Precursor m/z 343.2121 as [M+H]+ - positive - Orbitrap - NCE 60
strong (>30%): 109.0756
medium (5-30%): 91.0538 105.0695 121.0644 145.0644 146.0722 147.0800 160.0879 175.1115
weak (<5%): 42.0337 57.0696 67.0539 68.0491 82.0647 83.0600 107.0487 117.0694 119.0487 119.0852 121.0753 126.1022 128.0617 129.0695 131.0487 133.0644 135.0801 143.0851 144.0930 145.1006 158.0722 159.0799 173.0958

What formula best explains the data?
C19H26N4O2
Annotation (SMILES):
COc1cccc2c1CCCC(NC(=O)NCCc1cnn(C)c1)C2
